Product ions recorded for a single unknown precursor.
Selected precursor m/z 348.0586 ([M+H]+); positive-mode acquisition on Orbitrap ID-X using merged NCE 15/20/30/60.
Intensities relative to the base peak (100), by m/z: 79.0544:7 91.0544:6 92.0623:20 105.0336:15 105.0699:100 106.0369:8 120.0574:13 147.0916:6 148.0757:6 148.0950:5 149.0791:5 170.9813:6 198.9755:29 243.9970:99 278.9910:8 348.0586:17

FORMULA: C17H18BrNO2
NAME: 2-(2-bromo-4-methylphenoxy)-N-[(1R)-1-phenylethyl]acetamide
SMILES: Cc1ccc(OCC(=O)NC(C)c2ccccc2)c(Br)c1
